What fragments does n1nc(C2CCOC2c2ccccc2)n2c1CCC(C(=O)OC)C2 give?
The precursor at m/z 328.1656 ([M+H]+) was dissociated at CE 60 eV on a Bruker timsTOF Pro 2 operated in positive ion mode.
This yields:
ABUNDANT (above 30% of base peak) | 148.087 [C8H10N3+] / 162.103 [C9H12N3+]
LESS ABUNDANT (5-30%) | 78.035 / 91.055 [C7H7+] / 95.061 / 122.072 [C6H8N3+] / 123.079 [C8H11O+] / 134.072 [C7H8N3+] / 136.088 [C7H10N3+] / 160.087 [C9H10N3+] / 208.109 [C10H14N3O2+] / 222.124 [C11H16N3O2+]
